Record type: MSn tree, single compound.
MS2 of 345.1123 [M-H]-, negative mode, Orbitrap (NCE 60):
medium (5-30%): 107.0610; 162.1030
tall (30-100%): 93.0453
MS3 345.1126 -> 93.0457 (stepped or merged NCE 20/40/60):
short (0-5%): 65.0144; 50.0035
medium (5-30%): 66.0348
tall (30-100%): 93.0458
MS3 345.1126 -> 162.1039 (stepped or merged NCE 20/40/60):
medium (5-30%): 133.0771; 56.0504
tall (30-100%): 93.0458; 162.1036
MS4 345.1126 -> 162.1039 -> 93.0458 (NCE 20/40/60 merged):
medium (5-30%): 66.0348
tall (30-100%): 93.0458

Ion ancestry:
C17H18ClN4O2- -(C12H13ClN2O2)-> C5H5N2-
C17H18ClN4O2- -(C8H6ClNO2)-> C9H12N3- -(C4H7N)-> C5H5N2-
Question: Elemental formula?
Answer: C17H19ClN4O2
Question: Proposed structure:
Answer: COc1cc(NC(=O)N2CCN(c3ccncc3)CC2)ccc1Cl
